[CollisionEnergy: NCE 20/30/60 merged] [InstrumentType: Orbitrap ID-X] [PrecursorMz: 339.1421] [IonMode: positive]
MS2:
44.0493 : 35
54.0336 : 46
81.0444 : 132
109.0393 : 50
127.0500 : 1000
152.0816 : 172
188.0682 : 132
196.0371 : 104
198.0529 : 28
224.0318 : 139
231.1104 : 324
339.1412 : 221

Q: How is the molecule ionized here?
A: [M+H]+
Q: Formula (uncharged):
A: C16H17F3N4O
Q: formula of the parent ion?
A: C16H18F3N4O+
Q: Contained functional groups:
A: amide, aniline nitrogen, benzene ring, piperazine, imidazole, trifluoromethyl
Q: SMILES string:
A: Cc1ncc(C(=O)N2CCN(c3cccc(C(F)(F)F)c3)CC2)[nH]1
